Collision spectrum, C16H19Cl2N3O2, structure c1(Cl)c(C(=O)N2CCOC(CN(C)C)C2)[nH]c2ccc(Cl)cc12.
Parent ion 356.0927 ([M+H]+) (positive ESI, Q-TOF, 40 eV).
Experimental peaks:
[
84.082 <8>;
100.076 <11>;
145.134 <29>;
156.962 <2>;
171.114 <3>;
183.972 <11>;
197.988 <4>;
211.967 <100>
]
CCS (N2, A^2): 181.8
